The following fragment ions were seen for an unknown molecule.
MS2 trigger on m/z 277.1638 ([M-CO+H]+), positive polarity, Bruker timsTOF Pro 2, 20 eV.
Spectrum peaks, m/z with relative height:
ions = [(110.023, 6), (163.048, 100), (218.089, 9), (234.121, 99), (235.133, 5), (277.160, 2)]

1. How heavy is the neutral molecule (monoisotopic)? 304.1511
2. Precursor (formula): C12H20F3N4+
3. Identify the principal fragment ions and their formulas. 234.121 C10H15F3N3+, 218.089 C9H11F3N3+, 163.048 C6H6F3N2+
4. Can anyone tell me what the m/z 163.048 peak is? C6H6F3N2+
5. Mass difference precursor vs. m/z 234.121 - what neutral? C2H5N
6. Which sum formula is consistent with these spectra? C13H19F3N4O
7. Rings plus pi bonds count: 5
8. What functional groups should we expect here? lactam; tertiary amine; pyrazole; trifluoromethyl
9. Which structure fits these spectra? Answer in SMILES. CCC1C(=O)NCCCN1Cc1cc(C(F)(F)F)nn1C
10. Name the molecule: (3S)-3-ethyl-4-{[1-methyl-3-(trifluoromethyl)-1H-pyrazol-5-yl]methyl}-1,4-diazepan-2-one
